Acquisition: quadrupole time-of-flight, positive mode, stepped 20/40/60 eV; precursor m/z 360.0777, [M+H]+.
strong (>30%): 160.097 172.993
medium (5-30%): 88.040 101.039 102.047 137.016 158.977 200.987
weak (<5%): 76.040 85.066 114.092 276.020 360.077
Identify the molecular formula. C16H19Cl2NO4. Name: 2-[3-(2,3-dichlorophenyl)-N-(oxan-4-yl)propanamido]acetic acid. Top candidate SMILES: C1CC(N(CC(=O)O)C(=O)CCc2cccc(Cl)c2Cl)CCO1.
